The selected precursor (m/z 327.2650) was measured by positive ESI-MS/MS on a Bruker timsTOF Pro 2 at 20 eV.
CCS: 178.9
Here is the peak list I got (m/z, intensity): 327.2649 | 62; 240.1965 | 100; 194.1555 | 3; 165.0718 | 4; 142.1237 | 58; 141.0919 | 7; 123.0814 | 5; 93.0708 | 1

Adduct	[M+H]+
Neutral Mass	326.2569
Precursor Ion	C18H35N2O3+
Fragments	240.1965 C14H26NO2+; 142.1237 C8H16NO+; 141.0919 C8H13O2+; 123.0814 C8H11O+
Neutral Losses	C4H9NO (morpholine) to 240.1965
Formula	C18H34N2O3
Smiles	C1C(NCC(C)(C)N2CCOCC2)C2(CCOCC2)C1OCC
Name	3-ethoxy-N-[2-methyl-2-(morpholin-4-yl)propyl]-7-oxaspiro[3.5]nonan-1-amine
